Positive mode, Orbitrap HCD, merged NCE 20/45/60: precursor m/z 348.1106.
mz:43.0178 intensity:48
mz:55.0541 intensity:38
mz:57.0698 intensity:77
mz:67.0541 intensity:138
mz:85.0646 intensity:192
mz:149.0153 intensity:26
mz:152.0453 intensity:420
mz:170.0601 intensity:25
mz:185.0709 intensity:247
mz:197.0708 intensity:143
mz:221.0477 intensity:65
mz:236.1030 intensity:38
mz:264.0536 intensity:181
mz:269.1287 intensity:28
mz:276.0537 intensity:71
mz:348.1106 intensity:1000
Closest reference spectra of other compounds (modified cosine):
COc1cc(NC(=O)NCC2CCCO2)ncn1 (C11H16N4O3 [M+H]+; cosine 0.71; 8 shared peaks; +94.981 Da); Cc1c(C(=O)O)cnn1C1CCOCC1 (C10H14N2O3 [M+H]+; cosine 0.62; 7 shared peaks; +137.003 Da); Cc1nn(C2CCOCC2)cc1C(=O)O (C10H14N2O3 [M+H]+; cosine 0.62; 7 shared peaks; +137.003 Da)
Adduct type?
[M+H]+
Molecule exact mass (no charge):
347.1037
Neutral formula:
C17H18ClN3O3
Which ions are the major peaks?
276.0537 C13H11ClN3O2+; 264.0536 C12H11ClN3O2+; 197.0708 C12H9N2O+; 185.0709 C11H9N2O+; 152.0453 C6H6N3O2+; 85.0646 C5H9O+; 67.0541 C5H7+; 57.0698 C4H9+
Annotated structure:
O=C1NC2=C(C(=O)N(CC3CCCO3)C2)C(c2ccccc2Cl)N1
